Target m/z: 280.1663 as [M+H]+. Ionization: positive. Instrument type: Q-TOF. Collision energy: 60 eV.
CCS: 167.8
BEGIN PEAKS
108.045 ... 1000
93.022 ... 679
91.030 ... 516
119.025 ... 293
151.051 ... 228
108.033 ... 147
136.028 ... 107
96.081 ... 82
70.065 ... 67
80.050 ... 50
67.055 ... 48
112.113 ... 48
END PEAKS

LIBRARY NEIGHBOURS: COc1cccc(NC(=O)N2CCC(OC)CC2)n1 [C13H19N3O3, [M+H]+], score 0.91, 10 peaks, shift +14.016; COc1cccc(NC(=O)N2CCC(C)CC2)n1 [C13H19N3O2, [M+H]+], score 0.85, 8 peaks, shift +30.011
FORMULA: C14H21N3O3
SMILES: N(C(=O)N1CCC(C)(CO)CC1)c1cccc(OC)n1
NAME: 4-(hydroxymethyl)-N-(6-methoxypyridin-2-yl)-4-methylpiperidine-1-carboxamide
